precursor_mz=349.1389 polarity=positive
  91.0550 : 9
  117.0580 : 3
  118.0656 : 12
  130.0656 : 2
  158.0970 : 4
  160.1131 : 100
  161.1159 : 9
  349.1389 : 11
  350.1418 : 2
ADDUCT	[M+H]+
NEUTRAL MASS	348.1308
FORMULA	C18H21FN2O2S
FRAGMENTS	158.0970 C11H12N+; 118.0656 C8H8N+
GROUPS	aniline nitrogen; sulfonamide; benzene ring; pyrrolidine; aryl fluoride
SMILES	O=S(=O)(Cc1cccc(F)c1)NCc1ccccc1N1CCCC1
INSTRUMENT	Bruker timsTOF Pro 2
COLLISION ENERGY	20/40/60 eV combined
CCS	176.8
